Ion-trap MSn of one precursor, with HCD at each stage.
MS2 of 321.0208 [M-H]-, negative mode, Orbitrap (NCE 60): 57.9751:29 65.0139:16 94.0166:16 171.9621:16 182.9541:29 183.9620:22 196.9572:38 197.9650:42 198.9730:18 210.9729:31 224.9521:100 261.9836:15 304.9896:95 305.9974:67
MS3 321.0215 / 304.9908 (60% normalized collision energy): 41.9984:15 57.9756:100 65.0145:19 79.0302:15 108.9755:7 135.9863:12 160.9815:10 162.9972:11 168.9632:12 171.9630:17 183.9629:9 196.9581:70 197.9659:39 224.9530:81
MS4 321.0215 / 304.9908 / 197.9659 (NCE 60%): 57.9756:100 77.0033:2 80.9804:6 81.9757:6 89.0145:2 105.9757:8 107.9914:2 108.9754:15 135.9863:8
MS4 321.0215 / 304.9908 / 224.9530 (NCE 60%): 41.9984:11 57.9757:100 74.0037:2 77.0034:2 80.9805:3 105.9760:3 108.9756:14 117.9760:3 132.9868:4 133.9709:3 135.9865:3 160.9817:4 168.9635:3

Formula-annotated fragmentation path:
C13H10ClN4O2S-, minus CH4 gives C12H6ClN4O2S-, minus C5H3N2O gives C7H3ClN2OS-
C13H10ClN4O2S-, minus CH4 gives C12H6ClN4O2S-, minus C4H4N2 gives C8H2ClN2O2S-
Q: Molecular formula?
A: C13H11ClN4O2S
Q: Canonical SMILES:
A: COc1ccc(Cl)c2sc(NC(=O)c3ccnn3C)nc12
